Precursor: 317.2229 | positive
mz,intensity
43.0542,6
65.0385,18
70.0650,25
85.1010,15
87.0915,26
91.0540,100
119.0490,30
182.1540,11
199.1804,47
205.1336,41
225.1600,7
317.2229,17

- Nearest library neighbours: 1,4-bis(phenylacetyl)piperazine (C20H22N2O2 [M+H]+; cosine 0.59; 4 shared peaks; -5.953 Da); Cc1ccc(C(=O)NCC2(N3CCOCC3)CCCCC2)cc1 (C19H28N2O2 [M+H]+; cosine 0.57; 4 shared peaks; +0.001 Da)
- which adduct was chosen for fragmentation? [M+H]+
- What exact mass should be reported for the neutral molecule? 316.2151
- what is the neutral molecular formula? C19H28N2O2
- Write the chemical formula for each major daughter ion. 205.1336 C12H17N2O+; 199.1804 C11H23N2O+; 119.0490 C8H7O+; 91.0540 C7H7+; 87.0915 C4H11N2+
- Enter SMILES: CC(C)CC(C)C(=O)NC1CCN(C(=O)C2C=CC=CC=C2)C1
- Instrument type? Orbitrap ID-X, MSn scans merged into one pseudo-MS2
- Which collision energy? merged NCE 20/30/40/60
